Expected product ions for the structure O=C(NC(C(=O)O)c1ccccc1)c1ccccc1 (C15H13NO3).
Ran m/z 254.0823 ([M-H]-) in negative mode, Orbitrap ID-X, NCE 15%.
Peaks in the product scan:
121.0288	6
210.0914	100	C14H12NO-
224.0708	10
